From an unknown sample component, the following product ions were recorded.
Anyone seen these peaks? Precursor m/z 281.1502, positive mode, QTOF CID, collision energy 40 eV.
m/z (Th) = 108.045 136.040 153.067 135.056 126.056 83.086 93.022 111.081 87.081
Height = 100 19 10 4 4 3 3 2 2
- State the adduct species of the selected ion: [M+H]+
- What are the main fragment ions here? 153.067 C7H9N2O2+; 136.040 C7H6NO2+; 135.056 C7H7N2O+; 126.056 C6H8NO2+; 108.045 C6H6NO+; 83.086 C6H11+
- Which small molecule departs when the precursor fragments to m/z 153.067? C7H12O2
- Assigned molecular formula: C14H20N2O4
- What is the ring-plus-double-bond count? 6
- Which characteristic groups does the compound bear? carboxylic acid, amide, methoxy, pyridine
- Which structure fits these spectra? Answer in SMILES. COc1ccnc(C(=O)NC(C)(CC(=O)O)C(C)C)c1
- Name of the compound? 3-[(4-methoxypyridin-2-yl)formamido]-3,4-dimethylpentanoic acid
